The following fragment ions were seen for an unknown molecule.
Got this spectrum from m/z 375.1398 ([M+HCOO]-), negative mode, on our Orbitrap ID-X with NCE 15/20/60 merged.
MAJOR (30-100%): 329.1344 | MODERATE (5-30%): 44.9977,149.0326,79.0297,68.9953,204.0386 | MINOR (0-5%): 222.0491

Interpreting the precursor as [M+HCOO]- gives M = 375.1398 - 44.9982, i.e. 330.1416 Da.
31 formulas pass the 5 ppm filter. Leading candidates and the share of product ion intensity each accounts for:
C13H17F3N6O 0.0 ppm, 100%
C11H22N8S2 +2.2 ppm, 95%
C10H18F4N6O2 -3.5 ppm, 96%
Fragment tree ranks C13H17F3N6O first (0.0 ppm, RDBE 7).
Interpreting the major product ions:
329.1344 C13H16F3N6O-, loss of formic acid from the adduct (CH2O2)
204.0386 C7H5F3N3O-, loss of C7H13N3O2
149.0326 C5H4F3N2-, loss of C9H14N4O3
79.0297 C4H3N2-, loss of C10H15F3N4O3
68.9953 CF3-, loss of C13H18N6O3
Which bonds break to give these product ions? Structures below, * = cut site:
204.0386 *C(=O)NCc1cc(C(F)(F)F)nn1C
149.0326 *c1cc(C(F)(F)F)nn1C
68.9953 *C(F)(F)F
Confirmed: CCc1nn(C)cc1NC(=O)NCc1cc(C(F)(F)F)nn1C (C13H17F3N6O).
